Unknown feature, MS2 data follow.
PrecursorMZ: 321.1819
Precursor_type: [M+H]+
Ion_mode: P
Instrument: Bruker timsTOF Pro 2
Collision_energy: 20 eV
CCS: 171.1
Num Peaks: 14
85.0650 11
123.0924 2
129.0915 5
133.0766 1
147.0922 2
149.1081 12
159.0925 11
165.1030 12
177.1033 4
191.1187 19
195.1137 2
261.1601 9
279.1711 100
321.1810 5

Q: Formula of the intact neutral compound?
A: C17H24N2O4
Q: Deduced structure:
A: CC(=O)N(C)c1ccccc1NC(=O)C(C)OCC1CCCO1
Q: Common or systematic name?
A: N-[2-(N-methylacetamido)phenyl]-2-[(oxolan-2-yl)methoxy]propanamide
